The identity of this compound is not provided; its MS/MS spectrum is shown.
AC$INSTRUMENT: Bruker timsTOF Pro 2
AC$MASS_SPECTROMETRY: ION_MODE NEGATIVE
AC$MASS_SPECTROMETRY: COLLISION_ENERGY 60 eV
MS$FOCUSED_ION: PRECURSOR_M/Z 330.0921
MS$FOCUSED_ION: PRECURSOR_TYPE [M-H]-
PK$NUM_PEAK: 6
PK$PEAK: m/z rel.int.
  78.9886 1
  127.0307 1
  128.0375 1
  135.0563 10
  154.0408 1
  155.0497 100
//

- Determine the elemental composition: C16H17N3O3S
- Molecular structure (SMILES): CS(=O)(=O)C1(c2nc(-c3cccc4[nH]ccc34)no2)CCCC1
